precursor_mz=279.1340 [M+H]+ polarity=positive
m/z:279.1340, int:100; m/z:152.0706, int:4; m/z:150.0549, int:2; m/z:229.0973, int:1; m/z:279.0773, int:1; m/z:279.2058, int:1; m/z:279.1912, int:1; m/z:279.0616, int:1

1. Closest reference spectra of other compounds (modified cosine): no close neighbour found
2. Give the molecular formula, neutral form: C14H18N2O4
3. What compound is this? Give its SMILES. COCc1cncc(C(=O)N2CCCC(C(=O)O)C2)c1
4. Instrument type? Orbitrap ID-X
5. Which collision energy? NCE 20
